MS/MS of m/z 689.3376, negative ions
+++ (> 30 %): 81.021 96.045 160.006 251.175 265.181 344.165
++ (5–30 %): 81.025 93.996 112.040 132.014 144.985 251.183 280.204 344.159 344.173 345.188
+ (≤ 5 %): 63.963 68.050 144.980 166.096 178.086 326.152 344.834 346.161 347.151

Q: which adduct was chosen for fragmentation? [2M-H]-. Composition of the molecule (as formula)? C15H27N3O4S. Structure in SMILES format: CCN(CC)C(CNC(=O)c1ccc(S(=O)(=O)NC)o1)C(C)C. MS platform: Bruker timsTOF Pro 2. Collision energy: 60 eV. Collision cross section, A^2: 249.0.
